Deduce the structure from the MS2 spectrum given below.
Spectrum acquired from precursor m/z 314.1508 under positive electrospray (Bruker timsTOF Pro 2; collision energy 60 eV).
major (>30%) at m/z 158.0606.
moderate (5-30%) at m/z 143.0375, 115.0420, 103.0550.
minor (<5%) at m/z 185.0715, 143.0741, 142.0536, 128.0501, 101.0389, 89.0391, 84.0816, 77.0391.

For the [M+H]+ case the neutral comes to 314.1508 - 1.0073 = 313.1435 Da.
10 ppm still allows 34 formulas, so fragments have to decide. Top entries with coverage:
C10H19N9OS +0.6 ppm, 98%
C17H19N3O3 +2.8 ppm, 100%
C10H16FN9O2 +7.7 ppm, 100%
Coverage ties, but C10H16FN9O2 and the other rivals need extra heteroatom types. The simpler C17H19N3O3 is right (+2.8 ppm; RDBE 10).
Identify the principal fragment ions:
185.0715 C11H9N2O+, loss of C6H11NO2
158.0606 C10H8NO+, loss of C7H12N2O2
143.0375 C9H5NO+, loss of C8H15N2O2
115.0420 C8H5N+, loss of C9H15N2O3
84.0816 C5H10N+, loss of C12H10N2O3
Cleaved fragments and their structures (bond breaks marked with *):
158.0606 *c1ccc2cc(OC)ccc2n1
143.0375 *Oc1ccc2nc(*)ccc2c1
The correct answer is 4-(6-methoxyquinoline-2-carbonyl)-3-methyl-1,4-diazepan-2-one, C17H19N3O3, SMILES COc1ccc2nc(C(=O)N3CCCNC(=O)C3C)ccc2c1.
